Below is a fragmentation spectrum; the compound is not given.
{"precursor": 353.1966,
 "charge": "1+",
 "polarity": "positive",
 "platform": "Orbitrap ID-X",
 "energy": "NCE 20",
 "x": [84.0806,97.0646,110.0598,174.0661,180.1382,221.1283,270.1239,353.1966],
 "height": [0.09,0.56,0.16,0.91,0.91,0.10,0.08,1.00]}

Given [M+H]+, one obtains M = 353.1966 - 1.0073 = 352.1893 Da.
At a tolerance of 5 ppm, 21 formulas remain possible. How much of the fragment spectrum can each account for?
C20H24N4O2 -1.7 ppm, 100%
C13H21FN10O +2.7 ppm, 93%
C17H25FN4O3 -5.0 ppm, 97%
Rather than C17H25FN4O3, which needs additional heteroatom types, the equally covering C20H24N4O2 is selected (-1.7 ppm, RDBE 11).
Main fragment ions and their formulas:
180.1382 C11H18NO+, loss of C9H7N3O
174.0661 C9H8N3O+, loss of C11H17NO
110.0598 C6H8NO+, loss of C14H17N3O
97.0646 C6H9O+, loss of C14H16N4O
84.0806 C5H10N+, loss of C15H15N3O2; tetrahydropyridinium (piperidine type)
Bond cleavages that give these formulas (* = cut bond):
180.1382 *C1CCN(C(=O)C2CC2(C)C)CC1
174.0661 *Oc1ncc(-c2ccncc2)cn1
97.0646 *C(=O)C1CC1(C)C
84.0806 *C1CCN(*)CC1
All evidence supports C20H24N4O2 with the connectivity CC1(C)CC1C(=O)N1CCC(Oc2ncc(-c3ccncc3)cn2)CC1.
